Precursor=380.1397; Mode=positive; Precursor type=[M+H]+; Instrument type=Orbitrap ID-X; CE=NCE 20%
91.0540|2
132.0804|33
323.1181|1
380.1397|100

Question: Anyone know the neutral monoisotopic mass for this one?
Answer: 379.1321
Question: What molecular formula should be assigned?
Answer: C24H17N3O2
Question: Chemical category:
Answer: Pyrimidodiazepines
Question: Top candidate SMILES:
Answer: CN1C(=O)c2ccccc2-n2c(nc3ccccc3c2=O)C1=Cc1ccccc1
Question: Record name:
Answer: Benzomalvin B
